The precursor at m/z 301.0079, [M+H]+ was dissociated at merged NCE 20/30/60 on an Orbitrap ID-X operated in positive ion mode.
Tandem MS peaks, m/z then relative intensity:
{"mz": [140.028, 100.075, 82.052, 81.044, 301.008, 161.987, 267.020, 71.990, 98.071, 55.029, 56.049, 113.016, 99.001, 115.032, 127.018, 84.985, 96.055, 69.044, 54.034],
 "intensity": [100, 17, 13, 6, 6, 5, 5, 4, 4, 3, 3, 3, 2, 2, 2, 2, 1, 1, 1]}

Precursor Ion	C11H11Cl2N4S+
Formula	C11H10Cl2N4S
Smiles	Cc1cc2n(n1)SC(Nc1cc(Cl)ccc1Cl)N2
